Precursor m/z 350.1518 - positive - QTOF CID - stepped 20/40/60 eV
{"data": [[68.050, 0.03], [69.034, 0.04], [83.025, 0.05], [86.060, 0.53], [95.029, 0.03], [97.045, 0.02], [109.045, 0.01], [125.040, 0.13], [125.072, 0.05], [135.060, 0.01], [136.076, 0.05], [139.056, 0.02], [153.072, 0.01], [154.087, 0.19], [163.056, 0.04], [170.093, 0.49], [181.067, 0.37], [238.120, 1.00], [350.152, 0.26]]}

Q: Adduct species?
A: [M+H]+
Q: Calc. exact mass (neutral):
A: 349.1438
Q: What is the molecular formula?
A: C17H20FN3O4
Q: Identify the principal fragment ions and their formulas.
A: 181.067 C10H10FO2+; 163.056 C10H8FO+; 136.076 C8H10NO+; 125.040 C7H6FO+; 86.060 C4H8NO+
Q: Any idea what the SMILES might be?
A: Cc1noc(C2CC(O)CN2C(=O)CCCOc2ccc(F)cc2)n1
